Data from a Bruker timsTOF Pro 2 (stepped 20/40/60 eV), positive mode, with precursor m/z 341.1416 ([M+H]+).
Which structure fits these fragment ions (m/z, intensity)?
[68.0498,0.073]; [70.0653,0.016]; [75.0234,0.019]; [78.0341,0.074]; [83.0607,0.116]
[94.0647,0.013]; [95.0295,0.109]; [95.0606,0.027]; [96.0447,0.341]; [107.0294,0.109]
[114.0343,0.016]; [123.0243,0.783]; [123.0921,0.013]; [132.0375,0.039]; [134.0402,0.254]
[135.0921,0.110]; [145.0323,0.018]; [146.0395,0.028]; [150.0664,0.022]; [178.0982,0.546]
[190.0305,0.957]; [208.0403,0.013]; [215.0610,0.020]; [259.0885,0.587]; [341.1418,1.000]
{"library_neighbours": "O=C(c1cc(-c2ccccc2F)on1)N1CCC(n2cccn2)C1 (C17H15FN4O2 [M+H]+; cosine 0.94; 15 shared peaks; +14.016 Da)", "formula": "C18H17FN4O2", "smiles": "Cc1cnn(C2CCN(C(=O)c3cc(-c4ccccc4F)on3)C2)c1"}
